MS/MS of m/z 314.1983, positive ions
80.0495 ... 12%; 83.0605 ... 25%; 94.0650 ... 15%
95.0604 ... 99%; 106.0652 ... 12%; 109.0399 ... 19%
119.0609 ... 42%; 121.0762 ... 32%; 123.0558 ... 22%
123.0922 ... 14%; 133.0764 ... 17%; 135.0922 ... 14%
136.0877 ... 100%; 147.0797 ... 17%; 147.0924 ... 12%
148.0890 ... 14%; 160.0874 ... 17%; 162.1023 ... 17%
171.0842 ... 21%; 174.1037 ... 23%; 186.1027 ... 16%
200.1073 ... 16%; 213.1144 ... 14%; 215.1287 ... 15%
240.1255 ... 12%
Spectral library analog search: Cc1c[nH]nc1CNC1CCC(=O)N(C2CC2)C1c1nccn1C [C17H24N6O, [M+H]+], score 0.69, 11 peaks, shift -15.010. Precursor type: [M+H]+. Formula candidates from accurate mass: C9H25ClFN9 (+1.5 ppm), C17H23N5O (+2.4 ppm), C11H28ClN5O3 (+9.4 ppm); 16 CHNOPSFCl formulas within 10 ppm. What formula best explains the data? C17H23N5O. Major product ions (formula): 136.0877 C7H10N3+, 119.0609 C7H7N2+, 95.0604 C5H7N2+. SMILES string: Cc1cc(NC2CCOC2c2ccnn2C)nc(C2CCC2)n1. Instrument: Bruker timsTOF Pro 2. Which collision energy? 60 eV. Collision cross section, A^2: 177.1.
